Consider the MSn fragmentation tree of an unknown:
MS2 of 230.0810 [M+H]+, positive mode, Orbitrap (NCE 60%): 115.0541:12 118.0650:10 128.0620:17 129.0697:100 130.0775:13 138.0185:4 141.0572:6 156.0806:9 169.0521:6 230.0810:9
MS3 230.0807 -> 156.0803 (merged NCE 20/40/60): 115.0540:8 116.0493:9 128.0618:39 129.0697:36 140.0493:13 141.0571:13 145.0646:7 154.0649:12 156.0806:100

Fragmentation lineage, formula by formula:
C13H12NO3+ -(C2H2O3)-> C11H10N+
{"formula": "C13H11NO3", "smiles": "c1(-c2cccc(C)c2)ccc(C(=O)O)c(=O)[nH]1"}
